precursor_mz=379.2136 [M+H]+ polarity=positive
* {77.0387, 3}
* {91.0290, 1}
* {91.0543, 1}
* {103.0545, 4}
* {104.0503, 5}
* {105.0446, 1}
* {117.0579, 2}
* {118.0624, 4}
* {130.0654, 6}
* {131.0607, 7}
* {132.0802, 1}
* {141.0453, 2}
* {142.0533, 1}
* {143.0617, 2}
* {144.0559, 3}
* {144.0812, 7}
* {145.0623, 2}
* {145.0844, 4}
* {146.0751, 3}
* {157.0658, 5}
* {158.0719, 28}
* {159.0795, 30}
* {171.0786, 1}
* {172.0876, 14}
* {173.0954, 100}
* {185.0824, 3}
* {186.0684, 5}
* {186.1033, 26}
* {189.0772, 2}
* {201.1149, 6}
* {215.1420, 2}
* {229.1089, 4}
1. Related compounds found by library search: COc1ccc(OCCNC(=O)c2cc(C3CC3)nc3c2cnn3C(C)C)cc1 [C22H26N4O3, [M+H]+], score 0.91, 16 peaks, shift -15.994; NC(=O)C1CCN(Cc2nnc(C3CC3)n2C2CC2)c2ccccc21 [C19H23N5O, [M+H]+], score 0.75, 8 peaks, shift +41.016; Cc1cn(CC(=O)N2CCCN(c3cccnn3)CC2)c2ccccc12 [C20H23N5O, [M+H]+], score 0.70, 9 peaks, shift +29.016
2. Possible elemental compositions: C16H32Cl2N6 (-0.6 ppm), C22H26N4O2 (+2.0 ppm), C20H31N2O3P (-2.4 ppm), C17H26F4N4O (+5.4 ppm); 52 CHNOPSFCl formulas within 10 ppm
3. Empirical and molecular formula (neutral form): C22H26N4O2
4. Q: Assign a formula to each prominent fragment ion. 201.1149 C11H13N4+; 186.1033 C11H12N3+; 172.0876 C10H10N3+; 158.0719 C9H8N3+; 130.0654 C9H8N+
5. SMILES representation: n1(C(C)C)ncc2c(C(=O)NCCOc3cccc(C)c3)cc(C3CC3)nc21
6. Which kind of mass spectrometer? Bruker timsTOF Pro 2
7. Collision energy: 60 eV
8. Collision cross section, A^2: 199.7
